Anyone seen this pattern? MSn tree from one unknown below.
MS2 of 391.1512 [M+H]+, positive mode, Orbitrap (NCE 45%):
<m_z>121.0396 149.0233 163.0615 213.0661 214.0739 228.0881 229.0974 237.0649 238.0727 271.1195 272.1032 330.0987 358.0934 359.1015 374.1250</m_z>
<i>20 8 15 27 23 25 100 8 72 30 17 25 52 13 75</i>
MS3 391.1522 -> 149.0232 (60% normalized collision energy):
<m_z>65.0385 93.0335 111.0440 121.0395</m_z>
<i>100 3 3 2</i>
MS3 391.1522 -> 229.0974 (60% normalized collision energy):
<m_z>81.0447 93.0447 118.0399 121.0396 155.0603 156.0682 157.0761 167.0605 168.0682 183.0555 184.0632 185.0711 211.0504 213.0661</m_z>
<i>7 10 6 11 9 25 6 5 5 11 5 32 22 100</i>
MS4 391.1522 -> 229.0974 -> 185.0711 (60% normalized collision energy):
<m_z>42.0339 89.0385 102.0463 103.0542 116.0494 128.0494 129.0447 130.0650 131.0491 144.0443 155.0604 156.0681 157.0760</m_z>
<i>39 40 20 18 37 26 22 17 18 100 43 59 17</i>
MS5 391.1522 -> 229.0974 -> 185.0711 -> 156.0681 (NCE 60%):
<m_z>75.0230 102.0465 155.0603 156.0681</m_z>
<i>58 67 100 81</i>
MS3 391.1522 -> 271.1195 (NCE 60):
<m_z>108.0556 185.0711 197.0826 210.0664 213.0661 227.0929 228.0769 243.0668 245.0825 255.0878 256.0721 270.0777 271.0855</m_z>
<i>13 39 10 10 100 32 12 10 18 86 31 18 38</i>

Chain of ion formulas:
C20H19N6O3+ -(C6H4N2O)-> C14H15N4O2+
Formula: C20H18N6O3
Name: BAY 61-3606
Smiles: COc1ccc(-c2cc3nccn3c(Nc3ncccc3C(N)=O)n2)cc1OC
